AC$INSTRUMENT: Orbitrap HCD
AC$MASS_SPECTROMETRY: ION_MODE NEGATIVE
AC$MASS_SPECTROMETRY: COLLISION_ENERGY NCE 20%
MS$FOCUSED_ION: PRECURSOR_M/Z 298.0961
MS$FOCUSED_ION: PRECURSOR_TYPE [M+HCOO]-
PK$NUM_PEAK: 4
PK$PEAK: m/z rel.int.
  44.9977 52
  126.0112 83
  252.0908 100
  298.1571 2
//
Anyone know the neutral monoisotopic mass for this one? 253.0982
Formula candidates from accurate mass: C12H16ClN3O (-1.2 ppm), C9H19NO5S (-2.0 ppm), C10H20FNOS2 (+3.4 ppm), C8H17FN3O3P (-5.0 ppm); 7 CHNOPSFCl formulas within 5 ppm
Q: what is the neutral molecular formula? C12H16ClN3O
Q: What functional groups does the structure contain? secondary amine, urea, benzene ring, piperidine, aryl chloride
Structure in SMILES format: O=C(Nc1cccc(Cl)c1)NC1CCNCC1
